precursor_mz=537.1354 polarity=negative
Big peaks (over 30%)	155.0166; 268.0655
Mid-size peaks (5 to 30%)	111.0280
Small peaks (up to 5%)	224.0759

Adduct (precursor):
[2M-H]-
Which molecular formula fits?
C12H15NO4S
Major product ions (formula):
268.0655 C12H14NO4S-; 111.0280 C6H7S-
Unsaturation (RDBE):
6
What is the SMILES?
Cc1cc(C(=O)N2CCOCC2C(=O)O)c(C)s1
Instrument:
Bruker timsTOF Pro 2
Collision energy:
40 eV
CCS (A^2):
219.2
